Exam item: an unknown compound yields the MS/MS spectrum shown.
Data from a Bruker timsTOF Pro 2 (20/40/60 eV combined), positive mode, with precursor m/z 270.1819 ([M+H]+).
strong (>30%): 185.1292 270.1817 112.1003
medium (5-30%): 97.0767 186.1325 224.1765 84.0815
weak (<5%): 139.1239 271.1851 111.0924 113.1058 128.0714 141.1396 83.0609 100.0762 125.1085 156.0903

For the [M+H]+ case the neutral comes to 270.1819 - 1.0073 = 269.1746 Da.
The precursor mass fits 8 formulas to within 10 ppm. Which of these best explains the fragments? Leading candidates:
C13H23N3O3 +2.5 ppm, 93%
C7H24N7O2P +6.4 ppm, 77%
C11H20FN7 -6.7 ppm, 39%
A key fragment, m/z 139.1239, matches C8H15N2+ derived from C13H23N3O3 and has no counterpart in C7H24N7O2P.
C13H23N3O3 is favoured by the fragmentation data (+2.5 ppm; RDBE 4).
Taking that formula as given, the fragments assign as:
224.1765 C12H22N3O+, loss of formic acid (or H2O + CO) (CH2O2)
185.1292 C9H17N2O2+, loss of C4H7NO
139.1239 C8H15N2+, loss of C5H9NO3
112.1003 C6H12N2+, loss of C7H12NO3
111.0924 C6H11N2+, loss of C7H13NO3
97.0767 C5H9N2+, loss of C8H15NO3
84.0815 C5H10N+, loss of C8H14N2O3
Annotation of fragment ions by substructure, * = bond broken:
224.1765 *C(C)N1CCN(C(C)C(=O)NC2CC2)CC1
185.1292 *C(C)N1CCN(C(C)C(=O)O)CC1
139.1239 *C(C)N1CCN(C(*)C)CC1
Result: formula C13H23N3O3, SMILES CC(C(=O)O)N1CCN(C(C)C(=O)NC2CC2)CC1
